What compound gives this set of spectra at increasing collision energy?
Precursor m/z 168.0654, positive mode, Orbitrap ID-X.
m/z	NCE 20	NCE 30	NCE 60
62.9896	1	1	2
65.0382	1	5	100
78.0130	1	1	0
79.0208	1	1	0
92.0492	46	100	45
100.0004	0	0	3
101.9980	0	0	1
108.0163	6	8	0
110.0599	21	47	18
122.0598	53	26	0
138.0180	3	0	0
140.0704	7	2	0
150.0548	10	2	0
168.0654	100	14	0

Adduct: [M+H]+
Fragments: 122.0598 C7H8NO+; 110.0599 C6H8NO+; 92.0492 C6H6N+
Formula: C8H9NO3
Smiles: COc1cc(C)cnc1C(=O)O
